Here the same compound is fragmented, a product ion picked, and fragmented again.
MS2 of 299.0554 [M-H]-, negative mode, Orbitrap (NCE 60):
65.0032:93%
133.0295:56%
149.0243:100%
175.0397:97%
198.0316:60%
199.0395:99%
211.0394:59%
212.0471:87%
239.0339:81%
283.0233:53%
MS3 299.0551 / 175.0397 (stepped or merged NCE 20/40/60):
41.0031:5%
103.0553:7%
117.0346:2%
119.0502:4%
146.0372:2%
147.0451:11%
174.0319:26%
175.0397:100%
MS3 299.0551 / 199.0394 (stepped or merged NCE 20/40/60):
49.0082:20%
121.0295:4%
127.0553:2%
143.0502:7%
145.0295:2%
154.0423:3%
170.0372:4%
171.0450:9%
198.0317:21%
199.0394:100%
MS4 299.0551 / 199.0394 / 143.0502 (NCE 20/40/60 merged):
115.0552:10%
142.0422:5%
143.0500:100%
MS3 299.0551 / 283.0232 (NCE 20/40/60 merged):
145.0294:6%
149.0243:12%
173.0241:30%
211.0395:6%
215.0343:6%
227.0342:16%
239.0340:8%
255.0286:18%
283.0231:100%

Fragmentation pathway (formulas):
C16H11O6-, minus C6H4O3 gives C10H7O3-
C16H11O6-, minus CH4 gives C15H7O6-
Question: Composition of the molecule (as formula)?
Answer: C16H12O6
Question: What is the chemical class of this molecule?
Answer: Isoflav-2-enes
Question: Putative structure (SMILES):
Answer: COc1cc(O)cc2occ(-c3ccc(O)cc3O)c(=O)c12
Question: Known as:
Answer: Barpisoflavone A
Question: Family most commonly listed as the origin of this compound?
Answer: Fabaceae
